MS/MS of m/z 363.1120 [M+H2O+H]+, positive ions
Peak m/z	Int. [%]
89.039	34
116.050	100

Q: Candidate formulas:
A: C14H18FN2O5P (+1.2 ppm), C18H17ClN2O3 (+4.0 ppm), C12H17F4N2O3P (+8.3 ppm); 92 CHNOPSFCl formulas within 10 ppm
Q: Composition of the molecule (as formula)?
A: C18H17ClN2O3
Q: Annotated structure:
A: C1(C(=O)NC)Cc2ccccc2N1C(=O)COc1ccc(Cl)cc1
Q: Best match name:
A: 1-[2-(4-chlorophenoxy)acetyl]-N-methyl-2,3-dihydro-1H-indole-2-carboxamide
Q: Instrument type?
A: Bruker timsTOF Pro 2
Q: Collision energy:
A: 60 eV
Q: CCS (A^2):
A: 179.6
